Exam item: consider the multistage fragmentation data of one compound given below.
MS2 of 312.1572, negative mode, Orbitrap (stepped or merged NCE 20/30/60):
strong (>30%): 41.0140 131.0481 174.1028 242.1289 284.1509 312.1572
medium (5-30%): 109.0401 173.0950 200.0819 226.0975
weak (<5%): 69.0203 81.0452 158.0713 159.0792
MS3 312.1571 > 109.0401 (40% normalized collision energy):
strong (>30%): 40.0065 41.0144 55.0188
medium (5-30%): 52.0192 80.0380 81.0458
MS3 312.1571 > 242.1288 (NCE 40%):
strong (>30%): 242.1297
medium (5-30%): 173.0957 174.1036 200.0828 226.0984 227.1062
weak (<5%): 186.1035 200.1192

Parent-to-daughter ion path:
C15H18N7O- -(CH2N4)-> C14H16N3O-
1. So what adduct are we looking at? [M-H]-
2. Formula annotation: C15H19N7O
3. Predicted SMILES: n1ncn(CCCC(=O)Nc2ccc3nc(C(C)C)[nH]c3c2)n1
